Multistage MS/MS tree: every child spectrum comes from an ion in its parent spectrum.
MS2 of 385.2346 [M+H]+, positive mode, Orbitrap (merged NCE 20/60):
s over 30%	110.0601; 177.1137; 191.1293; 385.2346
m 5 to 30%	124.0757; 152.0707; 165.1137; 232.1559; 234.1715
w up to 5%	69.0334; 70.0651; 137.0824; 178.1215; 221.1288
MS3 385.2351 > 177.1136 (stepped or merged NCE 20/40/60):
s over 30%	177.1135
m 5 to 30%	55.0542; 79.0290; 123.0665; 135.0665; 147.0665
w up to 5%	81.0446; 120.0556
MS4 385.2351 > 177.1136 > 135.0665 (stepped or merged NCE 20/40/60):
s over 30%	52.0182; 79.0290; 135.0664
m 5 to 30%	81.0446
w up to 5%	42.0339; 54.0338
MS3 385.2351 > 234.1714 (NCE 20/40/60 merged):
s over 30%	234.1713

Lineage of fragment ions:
C20H29N6O2+ -(C11H16N2O2)-> C9H13N4+ -(C3H6)-> C6H7N4+
C20H29N6O2+ -(C8H9NO2)-> C12H20N5+
Q: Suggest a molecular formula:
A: C20H28N6O2
Q: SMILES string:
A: N1(C2=CC3=NC(CC)CN3C=N2)CCN(C(=O)CCc2c(C)noc2C)CC1
Q: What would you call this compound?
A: 3-(3,5-DIMETHYL-1,2-OXAZOL-4-YL)-1-(4-{2-ETHYL-2H,3H-IMIDAZO[1,2-C]PYRIMIDIN-7-YL}PIPERAZIN-1-YL)PROPAN-1-ONE
